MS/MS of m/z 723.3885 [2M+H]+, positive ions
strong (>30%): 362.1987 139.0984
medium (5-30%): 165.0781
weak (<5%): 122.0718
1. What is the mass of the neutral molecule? 361.1903
2. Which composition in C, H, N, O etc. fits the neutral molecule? C21H23N5O
3. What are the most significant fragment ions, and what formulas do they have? 362.1987 C21H24N5O+, 165.0781 C7H9N4O+, 139.0984 C6H11N4+
4. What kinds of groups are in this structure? urea; benzene ring
5. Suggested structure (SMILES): Cc1cccc(-c2cccc(CNC(=O)NCc3nnc4n3CCC4)c2)c1
6. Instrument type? Bruker timsTOF Pro 2
7. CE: 40 eV
8. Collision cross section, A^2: 254.0
